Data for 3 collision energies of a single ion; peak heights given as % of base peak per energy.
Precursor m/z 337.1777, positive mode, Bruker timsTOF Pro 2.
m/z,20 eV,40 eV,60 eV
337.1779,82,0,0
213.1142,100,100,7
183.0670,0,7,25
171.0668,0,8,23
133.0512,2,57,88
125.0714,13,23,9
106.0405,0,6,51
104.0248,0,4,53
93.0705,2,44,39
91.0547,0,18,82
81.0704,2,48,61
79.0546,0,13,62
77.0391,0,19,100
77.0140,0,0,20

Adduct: [M+H]+
Fragments: 213.1142 C12H13N4+, 183.0670 C10H7N4+, 171.0668 C9H7N4+, 133.0512 C6H5N4+, 125.0714 C6H9N2O+, 106.0405 C5H4N3+, 104.0248 C5H2N3+, 93.0705 C7H9+
Formula: C18H20N6O
Smiles: N#Cc1cnc(N2CC3CCCC3(c3nc(CC4CC4)no3)C2)cn1
